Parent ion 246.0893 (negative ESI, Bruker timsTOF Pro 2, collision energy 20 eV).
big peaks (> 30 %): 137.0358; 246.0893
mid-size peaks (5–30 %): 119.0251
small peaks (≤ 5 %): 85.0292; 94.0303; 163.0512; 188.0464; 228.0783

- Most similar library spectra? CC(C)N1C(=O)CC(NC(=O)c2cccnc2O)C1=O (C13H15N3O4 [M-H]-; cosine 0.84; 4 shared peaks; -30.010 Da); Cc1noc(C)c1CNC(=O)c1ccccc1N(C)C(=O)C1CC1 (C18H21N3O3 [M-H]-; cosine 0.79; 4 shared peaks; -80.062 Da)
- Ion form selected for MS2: [M-H]-
- Possible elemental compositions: C12H13N3O3 (+3.6 ppm), C8H17F3NO2P (+6.8 ppm), C12H13F4N (-7.4 ppm); 13 CHNOPSFCl formulas within 10 ppm
- Write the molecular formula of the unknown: C12H13N3O3
- Losses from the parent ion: H2O (water) to 228.0783
- Canonical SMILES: c1(C(=O)NCc2c(C)noc2C)cccnc1O
